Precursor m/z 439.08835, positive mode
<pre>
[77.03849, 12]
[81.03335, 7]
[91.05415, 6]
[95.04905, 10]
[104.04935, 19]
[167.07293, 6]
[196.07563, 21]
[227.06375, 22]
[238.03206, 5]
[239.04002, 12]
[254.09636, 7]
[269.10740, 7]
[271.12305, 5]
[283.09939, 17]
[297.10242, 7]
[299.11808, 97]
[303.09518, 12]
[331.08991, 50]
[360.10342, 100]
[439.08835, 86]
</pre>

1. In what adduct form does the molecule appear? [M+H]+
2. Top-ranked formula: C21H18N4O3S2
3. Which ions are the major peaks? 360.10342 C20H16N4OS+; 331.08991 C20H15N2OS+; 227.06375 C13H11N2S+; 104.04935 C7H6N+; 77.03849 C6H5+
4. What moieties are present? sulfonamide; benzene ring; furan; thiophene; pyrazole
5. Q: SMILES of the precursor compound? CS(=O)(=O)N1N=C(c2ccco2)CC1c1cn(-c2ccccc2)nc1-c1cccs1
6. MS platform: Orbitrap ID-X, MSn scans merged into one pseudo-MS2
7. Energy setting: NCE 20/30/40/60 merged
